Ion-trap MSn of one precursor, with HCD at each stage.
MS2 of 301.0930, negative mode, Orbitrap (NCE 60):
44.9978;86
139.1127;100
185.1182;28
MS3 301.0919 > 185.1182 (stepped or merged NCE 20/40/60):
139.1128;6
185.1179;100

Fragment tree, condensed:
C13H17O8- -(C3O5)-> C10H17O3-
{"adduct": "[M-H]-", "formula": "C13H18O8", "class": "Tetracarboxylic acids and derivatives", "smiles": "C=C(C(=O)O)C(CCCCCCOC(=O)C(=O)O)C(=O)O"}
